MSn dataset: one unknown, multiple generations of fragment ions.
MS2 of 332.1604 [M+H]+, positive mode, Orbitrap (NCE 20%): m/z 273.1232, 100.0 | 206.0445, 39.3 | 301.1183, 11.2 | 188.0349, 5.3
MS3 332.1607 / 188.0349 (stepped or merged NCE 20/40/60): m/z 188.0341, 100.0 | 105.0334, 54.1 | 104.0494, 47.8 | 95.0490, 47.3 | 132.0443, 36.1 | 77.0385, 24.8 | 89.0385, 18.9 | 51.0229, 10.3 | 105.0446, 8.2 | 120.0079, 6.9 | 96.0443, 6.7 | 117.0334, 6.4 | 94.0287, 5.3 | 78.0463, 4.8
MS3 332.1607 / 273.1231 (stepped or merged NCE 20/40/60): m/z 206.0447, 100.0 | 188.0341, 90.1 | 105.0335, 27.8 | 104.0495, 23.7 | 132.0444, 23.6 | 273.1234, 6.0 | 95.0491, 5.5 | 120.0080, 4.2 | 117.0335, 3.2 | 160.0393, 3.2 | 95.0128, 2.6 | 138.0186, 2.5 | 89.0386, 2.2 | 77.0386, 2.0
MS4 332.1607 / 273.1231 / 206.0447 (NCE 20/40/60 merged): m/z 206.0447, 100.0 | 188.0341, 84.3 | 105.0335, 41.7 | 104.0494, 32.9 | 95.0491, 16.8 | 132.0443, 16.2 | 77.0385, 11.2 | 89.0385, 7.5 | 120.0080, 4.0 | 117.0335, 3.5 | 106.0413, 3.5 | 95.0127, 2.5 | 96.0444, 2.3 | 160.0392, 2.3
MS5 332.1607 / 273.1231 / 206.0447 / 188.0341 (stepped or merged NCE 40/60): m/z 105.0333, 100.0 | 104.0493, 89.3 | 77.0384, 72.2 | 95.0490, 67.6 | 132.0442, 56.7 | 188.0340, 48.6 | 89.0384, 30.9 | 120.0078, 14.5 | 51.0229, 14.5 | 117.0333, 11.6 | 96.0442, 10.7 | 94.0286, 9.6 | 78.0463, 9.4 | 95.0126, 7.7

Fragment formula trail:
C17H22N3O4+, minus C7H16N2O gives C10H6NO3+
C17H22N3O4+, minus C2H5NO gives C15H17N2O3+
Which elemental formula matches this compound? C17H21N3O4
Compound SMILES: CNC(=O)C(CC(C)C)NC(=O)c1ccc(-c2ccco2)[nH]c1=O
